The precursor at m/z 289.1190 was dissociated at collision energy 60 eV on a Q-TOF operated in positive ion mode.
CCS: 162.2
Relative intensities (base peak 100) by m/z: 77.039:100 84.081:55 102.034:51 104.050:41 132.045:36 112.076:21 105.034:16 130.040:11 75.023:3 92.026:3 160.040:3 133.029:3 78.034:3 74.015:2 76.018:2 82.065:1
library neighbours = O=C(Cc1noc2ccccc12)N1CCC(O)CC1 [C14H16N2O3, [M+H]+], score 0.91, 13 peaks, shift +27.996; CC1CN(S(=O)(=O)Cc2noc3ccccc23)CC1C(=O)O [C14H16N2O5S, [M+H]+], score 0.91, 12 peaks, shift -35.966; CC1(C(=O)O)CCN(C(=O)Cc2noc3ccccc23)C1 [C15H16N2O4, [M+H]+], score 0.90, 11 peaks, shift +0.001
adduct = [M+H]+
candidate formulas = C15H16N2O4 (+2.5 ppm), C13H21FN2S2 (-4.5 ppm), C7H21ClN6O2S (-6.2 ppm), C10H22FO6P (-7.2 ppm); 37 CHNOPSFCl formulas within 10 ppm
formula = C15H16N2O4
fragments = 132.045 C8H6NO+, 112.076 C6H10NO+, 105.034 C7H5O+, 104.050 C7H6N+, 102.034 C7H4N+, 92.026 C6H4O+, 84.081 C5H10N+, 77.039 C6H5+
rdbe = 9
smiles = O=C(O)C1CCCN(C(=O)Cc2noc3ccccc23)C1
name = 1-[2-(1,2-benzoxazol-3-yl)acetyl]piperidine-3-carboxylic acid
